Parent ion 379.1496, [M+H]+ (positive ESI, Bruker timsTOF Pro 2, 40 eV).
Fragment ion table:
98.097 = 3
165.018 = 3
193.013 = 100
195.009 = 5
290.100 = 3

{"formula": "C19H23FN2O3S", "smiles": "Cc1c(C(=O)N2CCCC(N(C)CC(=O)O)CC2)sc2cccc(F)c12"}
